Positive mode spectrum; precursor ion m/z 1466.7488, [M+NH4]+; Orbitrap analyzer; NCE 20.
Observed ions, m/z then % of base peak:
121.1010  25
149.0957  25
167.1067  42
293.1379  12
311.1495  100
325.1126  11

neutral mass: 1448.7188
precursor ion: C70H116NO31+
fragments: 167.1067 C10H15O2+, 149.0957 C10H13O+, 121.1010 C9H13+
formula: C70H112O31
smiles: C=CC(C)(O)CCC=C(C)C(=O)OCC1OC(OC2CCC3(C)C(CCC4(C)C3CC=C3C5CC(C)(C)C(O)CC5(C(=O)O)CCC34C)C2(C)C)C(O)C(OC2OC(CO)C(O)C(OC3OC(CO)C(O)C(OC4OC(COC5OC(CO)C(O)C(O)C5O)C(O)C(O)C4O)C3O)C2O)C1O
